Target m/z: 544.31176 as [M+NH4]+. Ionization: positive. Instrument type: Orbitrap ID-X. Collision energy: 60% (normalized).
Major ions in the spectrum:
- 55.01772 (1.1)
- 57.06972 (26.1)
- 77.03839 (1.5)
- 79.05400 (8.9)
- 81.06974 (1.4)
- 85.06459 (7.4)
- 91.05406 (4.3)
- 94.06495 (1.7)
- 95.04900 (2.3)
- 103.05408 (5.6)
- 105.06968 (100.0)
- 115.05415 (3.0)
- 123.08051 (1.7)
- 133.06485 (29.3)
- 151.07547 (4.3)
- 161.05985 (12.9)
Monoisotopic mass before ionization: 526.2778
Characteristic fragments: 57.06972 = butyl cation
Deduce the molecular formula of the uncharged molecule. C27H42O10
What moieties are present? ester; alcohol
Enter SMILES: CC(=O)OC1CC2C(COC(=O)CC(C)C)=COC(OC(=O)CC(C)C)C2C1(O)COC(=O)CC(C)C
